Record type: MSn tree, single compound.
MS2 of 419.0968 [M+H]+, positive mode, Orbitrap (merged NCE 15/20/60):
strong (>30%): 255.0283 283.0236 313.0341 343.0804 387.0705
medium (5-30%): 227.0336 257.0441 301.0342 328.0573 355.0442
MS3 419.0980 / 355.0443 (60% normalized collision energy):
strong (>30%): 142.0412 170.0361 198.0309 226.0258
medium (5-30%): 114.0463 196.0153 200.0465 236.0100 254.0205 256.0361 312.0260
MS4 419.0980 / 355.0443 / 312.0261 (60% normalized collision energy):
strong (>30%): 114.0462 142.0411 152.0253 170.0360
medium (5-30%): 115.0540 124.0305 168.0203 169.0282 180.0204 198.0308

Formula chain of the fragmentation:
C20H19O10+, minus C2H8O2 gives C18H11O8+, minus C2H3O gives C16H8O7+
FORMULA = C20H18O10
NAME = Bifendate
SMILES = COC(=O)c1cc(OC)c2c(c1-c1c(C(=O)OC)cc(OC)c3c1OCO3)OCO2
